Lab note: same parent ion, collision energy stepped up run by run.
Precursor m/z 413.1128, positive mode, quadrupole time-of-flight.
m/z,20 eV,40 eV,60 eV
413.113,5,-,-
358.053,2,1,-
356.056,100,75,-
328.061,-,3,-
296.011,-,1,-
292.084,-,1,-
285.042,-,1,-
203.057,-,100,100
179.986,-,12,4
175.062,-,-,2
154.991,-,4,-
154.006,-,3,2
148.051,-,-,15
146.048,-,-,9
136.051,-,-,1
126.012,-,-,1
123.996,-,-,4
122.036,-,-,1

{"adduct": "[M+H]+", "fragments": "356.056 C16H11ClN5O3+, 179.986 C8H3ClNO2+", "formula": "C19H17ClN6O3", "smiles": "Cc1c(C(=O)Nc2ccc(Cl)c(C(=O)NC3CC3)c2)cnn1-c1ccc(=O)[nH]n1"}
